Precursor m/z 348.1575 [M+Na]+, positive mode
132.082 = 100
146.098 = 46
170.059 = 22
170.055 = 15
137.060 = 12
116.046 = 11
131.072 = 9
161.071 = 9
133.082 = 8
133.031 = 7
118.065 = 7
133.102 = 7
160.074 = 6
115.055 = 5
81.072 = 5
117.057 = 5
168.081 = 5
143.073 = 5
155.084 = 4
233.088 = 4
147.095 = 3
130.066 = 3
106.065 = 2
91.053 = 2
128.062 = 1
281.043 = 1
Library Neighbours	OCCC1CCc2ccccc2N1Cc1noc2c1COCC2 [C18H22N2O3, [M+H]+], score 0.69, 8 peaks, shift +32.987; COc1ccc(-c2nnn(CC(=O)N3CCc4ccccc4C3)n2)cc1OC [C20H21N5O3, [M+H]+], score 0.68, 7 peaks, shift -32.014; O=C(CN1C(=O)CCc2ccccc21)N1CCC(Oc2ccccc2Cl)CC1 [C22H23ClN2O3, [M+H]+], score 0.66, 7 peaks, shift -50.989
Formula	C20H23NO3
Name	2-(2-methoxy-4-methylphenoxy)-1-(2-methyl-1,2,3,4-tetrahydroquinolin-1-yl)ethan-1-one
Smiles	COc1cc(C)ccc1OCC(=O)N1c2ccccc2CCC1C
Instrument	Bruker timsTOF Pro 2
Collision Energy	60 eV
Ccs	190.1
